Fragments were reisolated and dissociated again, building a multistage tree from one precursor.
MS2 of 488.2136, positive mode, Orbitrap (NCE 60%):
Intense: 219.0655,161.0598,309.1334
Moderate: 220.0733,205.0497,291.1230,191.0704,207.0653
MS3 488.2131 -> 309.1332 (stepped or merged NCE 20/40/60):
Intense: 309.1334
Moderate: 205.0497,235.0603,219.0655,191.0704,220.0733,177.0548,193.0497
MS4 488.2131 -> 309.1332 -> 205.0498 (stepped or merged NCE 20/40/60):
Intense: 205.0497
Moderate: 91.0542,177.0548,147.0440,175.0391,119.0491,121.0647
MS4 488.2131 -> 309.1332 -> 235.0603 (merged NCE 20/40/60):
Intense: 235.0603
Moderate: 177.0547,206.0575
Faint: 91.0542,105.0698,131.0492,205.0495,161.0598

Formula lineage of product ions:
C22H34NO11+ -(C6H13NO5)-> C16H21O6+ -(C5H12O2)-> C11H9O4+
C22H34NO11+ -(C6H13NO5)-> C16H21O6+ -(C4H10O)-> C12H11O5+
Which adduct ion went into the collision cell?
[M+NH4]+
Formula:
C22H30O11
Chemical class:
Lipids and lipid-like molecules > Fatty Acyls > Fatty acyl glycosides
Biosynthetic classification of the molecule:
Shikimates and Phenylpropanoids; Coumarins
SMILES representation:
C(C)(C)(OC1OC(CO)C(O)C(O)C1O)C(O)Cc1c(OC)cc2oc(=O)ccc2c1OC
